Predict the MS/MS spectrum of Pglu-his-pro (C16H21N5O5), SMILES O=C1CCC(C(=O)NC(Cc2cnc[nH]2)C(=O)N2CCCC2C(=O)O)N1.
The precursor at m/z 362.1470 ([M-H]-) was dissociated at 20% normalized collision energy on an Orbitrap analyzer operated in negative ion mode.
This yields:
       m/e   Relative
---------------------
  247.0829       1.00
  203.0935       0.99
  362.1451       0.94
  318.1557       0.17
  114.0560       0.13
  128.0352       0.12
  264.0978       0.07
  233.1036       0.05
